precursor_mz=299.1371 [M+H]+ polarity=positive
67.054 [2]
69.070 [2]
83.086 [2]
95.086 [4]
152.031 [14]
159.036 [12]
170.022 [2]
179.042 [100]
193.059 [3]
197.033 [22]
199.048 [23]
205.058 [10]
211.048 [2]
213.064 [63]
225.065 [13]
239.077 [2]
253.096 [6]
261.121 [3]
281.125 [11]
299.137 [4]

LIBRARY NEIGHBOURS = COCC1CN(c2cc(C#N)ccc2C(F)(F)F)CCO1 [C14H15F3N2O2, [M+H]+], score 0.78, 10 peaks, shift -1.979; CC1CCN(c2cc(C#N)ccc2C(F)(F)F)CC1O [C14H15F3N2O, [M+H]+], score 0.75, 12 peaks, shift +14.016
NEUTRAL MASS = 298.1293
FORMULA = C15H17F3N2O
FRAGMENTS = 213.064 C10H8F3N2+; 199.048 C9H6F3N2+; 179.042 C9H5F2N2+
SMILES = CC1(CO)CCN(c2cc(C#N)ccc2C(F)(F)F)CC1
INSTRUMENT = Bruker timsTOF Pro 2
COLLISION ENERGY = 40 eV
CCS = 162.0
